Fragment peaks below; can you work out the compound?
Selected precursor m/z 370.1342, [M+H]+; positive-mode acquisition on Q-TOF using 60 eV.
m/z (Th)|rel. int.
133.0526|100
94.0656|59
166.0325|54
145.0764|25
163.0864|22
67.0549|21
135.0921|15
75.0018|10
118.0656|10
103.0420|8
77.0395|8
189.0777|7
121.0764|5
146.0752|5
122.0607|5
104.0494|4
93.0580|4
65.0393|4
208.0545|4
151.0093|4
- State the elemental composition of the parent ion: C18H20N5O2S+
- Which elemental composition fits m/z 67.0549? C5H7+
- Neutral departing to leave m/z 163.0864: C9H9N3OS
- Provide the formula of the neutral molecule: C18H19N5O2S
- What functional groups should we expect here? amide, methoxy, benzene ring, pyrimidine
- Compound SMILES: COc1ccc(-c2nsc(NC(=O)c3cnc(C)nc3C(C)C)n2)cc1
